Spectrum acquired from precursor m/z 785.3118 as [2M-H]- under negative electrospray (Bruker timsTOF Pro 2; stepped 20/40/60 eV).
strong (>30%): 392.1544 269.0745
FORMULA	C21H20FN5O2
